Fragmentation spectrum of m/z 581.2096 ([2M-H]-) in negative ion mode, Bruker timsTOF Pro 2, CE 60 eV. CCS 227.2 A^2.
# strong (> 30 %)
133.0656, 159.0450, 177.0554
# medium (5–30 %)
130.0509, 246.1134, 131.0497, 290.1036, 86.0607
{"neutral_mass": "291.1107", "formula": "C15H17NO5", "smiles": "O=C(O)C1COCCN1C(=O)C1COc2ccccc2C1", "name": "4-(3,4-dihydro-2H-1-benzopyran-3-carbonyl)morpholine-3-carboxylic acid"}
